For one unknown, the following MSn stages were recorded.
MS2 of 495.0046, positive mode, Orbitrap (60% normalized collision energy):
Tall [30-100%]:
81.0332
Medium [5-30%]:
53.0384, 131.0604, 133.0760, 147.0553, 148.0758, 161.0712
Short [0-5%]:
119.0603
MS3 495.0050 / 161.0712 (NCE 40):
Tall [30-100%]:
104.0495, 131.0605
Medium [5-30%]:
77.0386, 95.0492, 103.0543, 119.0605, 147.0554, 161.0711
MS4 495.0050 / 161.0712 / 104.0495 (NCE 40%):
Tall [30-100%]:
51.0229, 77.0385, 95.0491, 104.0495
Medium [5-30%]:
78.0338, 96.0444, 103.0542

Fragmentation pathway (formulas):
C20H20BrN2O4S2+, minus C11H11BrO3S2 gives C9H9N2O+, minus C2H3NO gives C7H6N+
Adduct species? [M+H]+. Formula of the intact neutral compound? C20H19BrN2O4S2. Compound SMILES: COc1ccc(C=NNS(=O)(=O)c2ccc(Br)cc2)cc1CSCc1ccco1.
